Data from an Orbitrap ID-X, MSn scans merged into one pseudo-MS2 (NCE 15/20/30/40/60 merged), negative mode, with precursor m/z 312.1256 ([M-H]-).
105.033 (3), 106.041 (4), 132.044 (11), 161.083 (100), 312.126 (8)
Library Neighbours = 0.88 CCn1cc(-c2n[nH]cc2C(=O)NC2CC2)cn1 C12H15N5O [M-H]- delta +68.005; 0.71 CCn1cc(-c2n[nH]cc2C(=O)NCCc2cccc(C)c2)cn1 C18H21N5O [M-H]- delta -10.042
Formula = C16H16FN5O
Precursor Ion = C16H15FN5O-
Fragments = 161.083 C8H9N4-; 132.044 C6H4N4-
Name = 3-{2-ETHYL-[1,2,4]TRIAZOLO[1,5-A]PYRIDIN-8-YL}-1-[(4-FLUOROPHENYL)METHYL]UREA
Smiles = c1ccn2nc(CC)nc2c1NC(=O)NCc1ccc(F)cc1
